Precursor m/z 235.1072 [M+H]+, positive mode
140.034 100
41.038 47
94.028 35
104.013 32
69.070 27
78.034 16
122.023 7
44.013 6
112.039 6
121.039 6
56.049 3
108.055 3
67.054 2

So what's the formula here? C12H14N2O3
Top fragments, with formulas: 122.023 C6H4NO2+; 121.039 C6H5N2O+; 104.013 C6H2NO+; 94.028 C5H4NO+; 78.034 C5H4N+; 69.070 C5H9+; 44.013 CH2NO+; 41.038 C3H5+
RDB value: 7
Identify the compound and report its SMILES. CC1(NC(=O)c2cccc(C(=O)O)n2)CCC1
Instrument: Orbitrap ID-X
Collision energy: NCE 60
